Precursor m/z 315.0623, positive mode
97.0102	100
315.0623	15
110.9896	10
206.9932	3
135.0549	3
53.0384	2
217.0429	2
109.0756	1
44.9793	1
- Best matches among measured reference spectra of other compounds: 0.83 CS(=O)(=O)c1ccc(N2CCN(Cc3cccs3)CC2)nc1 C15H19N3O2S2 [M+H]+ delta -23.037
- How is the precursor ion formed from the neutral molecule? [M+H]+
- MONOISOTOPIC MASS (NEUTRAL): 314.0548
- Formulas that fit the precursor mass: C8H7F5N6O2 (-0.1 ppm), C16H14N2OS2 (+0.9 ppm), C21H8F2O (+2.2 ppm); 41 CHNOPSFCl formulas within 5 ppm
- Molecular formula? C16H14N2OS2
- Top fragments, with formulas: 206.9932 C10H7OS2+; 110.9896 C5H3OS+; 97.0102 C5H5S+
- Suggested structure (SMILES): O=C(c1ccsc1)N(Cc1ccsc1)Cc1ccccn1
- Instrument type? Orbitrap ID-X
- Collision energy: stepped or merged NCE 20/30/60
